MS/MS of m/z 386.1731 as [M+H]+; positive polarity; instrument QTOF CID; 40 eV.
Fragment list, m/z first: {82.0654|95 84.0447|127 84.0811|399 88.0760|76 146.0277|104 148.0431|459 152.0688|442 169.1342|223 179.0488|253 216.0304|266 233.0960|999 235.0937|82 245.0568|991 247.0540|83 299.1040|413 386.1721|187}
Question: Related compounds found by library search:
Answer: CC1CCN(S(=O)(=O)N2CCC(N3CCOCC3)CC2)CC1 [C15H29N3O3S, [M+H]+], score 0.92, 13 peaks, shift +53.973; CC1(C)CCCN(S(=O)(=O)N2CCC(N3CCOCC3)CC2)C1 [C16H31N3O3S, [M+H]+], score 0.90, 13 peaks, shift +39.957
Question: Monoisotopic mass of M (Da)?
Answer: 385.1647
Question: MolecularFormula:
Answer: C15H26F3N3O3S
Question: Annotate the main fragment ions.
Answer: 245.0568 C7H12F3N2O2S+; 233.0960 C9H17N2O3S+; 148.0431 C5H10NO2S+
Question: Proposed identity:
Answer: 4-(1-{[4-(trifluoromethyl)piperidin-1-yl]sulfonyl}piperidin-4-yl)morpholine
Question: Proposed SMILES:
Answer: O=S(=O)(N1CCC(N2CCOCC2)CC1)N1CCC(C(F)(F)F)CC1
